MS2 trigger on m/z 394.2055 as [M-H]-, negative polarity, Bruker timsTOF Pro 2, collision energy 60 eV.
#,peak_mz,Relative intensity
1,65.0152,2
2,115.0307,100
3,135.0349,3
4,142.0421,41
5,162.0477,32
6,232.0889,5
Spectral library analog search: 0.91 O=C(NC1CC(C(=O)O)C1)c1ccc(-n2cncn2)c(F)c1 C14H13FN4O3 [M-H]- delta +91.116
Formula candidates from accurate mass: C22H26FN5O (+1.6 ppm), C11H28F3N7O5 (+6.0 ppm), C17H29N7O2S (+6.2 ppm), C21H34ClN3S (-8.7 ppm), C16H31F2N5O2S (-9.8 ppm); 52 CHNOPSFCl formulas within 10 ppm
From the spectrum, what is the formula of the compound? C22H26FN5O
Degrees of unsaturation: 12
Connectivity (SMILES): CC(C)C(CN(C)Cc1ccccc1)NC(=O)c1ccc(-n2cncn2)c(F)c1
